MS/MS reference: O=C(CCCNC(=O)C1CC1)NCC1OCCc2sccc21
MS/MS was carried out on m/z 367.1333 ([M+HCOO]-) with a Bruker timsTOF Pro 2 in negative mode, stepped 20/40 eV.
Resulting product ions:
S > 30 %: 321.129 [C16H21N2O3S-] | M 5–30 %: 193.099 [C10H13N2O2-],211.109 [C10H15N2O3-] | W ≤ 5 %: 109.010 [C6H5S-]
